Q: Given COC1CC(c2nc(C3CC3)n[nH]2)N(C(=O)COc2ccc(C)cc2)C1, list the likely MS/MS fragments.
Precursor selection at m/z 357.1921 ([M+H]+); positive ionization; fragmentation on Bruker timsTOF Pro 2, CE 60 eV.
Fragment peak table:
# Mid (5-30%)
77.0394; 93.0707; 110.0718; 121.0655; 123.0798; 136.0880; 160.0874
# High (>30%)
91.0551
Ion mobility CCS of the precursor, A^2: 183.7
